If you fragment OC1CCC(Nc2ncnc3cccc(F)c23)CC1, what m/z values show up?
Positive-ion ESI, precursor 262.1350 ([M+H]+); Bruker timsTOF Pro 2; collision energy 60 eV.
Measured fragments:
- Strong, >30%: 127.0302	147.0363 [C8H4FN2+]
- Medium, 5-30%: 79.0556	90.0351	100.0191	117.0458	120.0253	137.0514	155.0359	164.0629 [C8H7FN3+]
- Weak, <5%: 77.0414	81.0709 [C6H9+]	99.0110	110.0411
